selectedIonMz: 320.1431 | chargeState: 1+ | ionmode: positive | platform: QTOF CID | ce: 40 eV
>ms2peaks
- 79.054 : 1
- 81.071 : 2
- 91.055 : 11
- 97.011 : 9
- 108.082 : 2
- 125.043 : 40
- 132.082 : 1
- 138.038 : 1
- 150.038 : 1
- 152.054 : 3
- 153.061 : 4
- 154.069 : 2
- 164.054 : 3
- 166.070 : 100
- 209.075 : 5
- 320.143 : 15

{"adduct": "[M+H]+", "formula": "C16H21N3O2S", "fragments": "209.075 C10H13N2OS+; 166.070 C9H12NS+; 153.061 C8H11NS+; 125.043 C7H9S+; 97.011 C5H5S+", "groups": "amide; nitrile; thiazole", "smiles": "Cc1nc2c(s1)CCCC2CNC(=O)C1(C#N)CCOCC1"}
